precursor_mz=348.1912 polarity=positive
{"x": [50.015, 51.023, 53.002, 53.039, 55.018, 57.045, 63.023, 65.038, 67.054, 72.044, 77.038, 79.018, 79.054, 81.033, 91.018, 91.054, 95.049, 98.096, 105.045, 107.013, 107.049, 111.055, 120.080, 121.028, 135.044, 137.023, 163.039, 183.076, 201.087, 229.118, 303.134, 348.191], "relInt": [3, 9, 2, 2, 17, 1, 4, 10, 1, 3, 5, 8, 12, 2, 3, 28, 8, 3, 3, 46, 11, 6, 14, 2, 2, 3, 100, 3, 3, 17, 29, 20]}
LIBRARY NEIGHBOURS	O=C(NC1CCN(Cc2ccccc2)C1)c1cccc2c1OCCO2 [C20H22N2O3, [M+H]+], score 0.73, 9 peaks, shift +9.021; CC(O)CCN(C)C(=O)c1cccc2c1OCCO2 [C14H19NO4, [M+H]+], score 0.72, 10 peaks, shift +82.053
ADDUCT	[M+H]+
NEUTRAL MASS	347.1845
FORMULA	C18H25N3O4
FRAGMENTS	303.134 C16H19N2O4+, 163.039 C9H7O3+, 107.013 C6H3O2+
NEUTRAL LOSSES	C2H7N (dimethylamine or ethylamine) to 303.134
GROUPS	amide; urea; benzene ring; piperidine
SMILES	CN(C)C(=O)N1CCC(CNC(=O)c2cccc3c2OCCO3)CC1
INSTRUMENT	Orbitrap ID-X, MSn scans merged into one pseudo-MS2
COLLISION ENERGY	NCE 20/30/40/60 merged
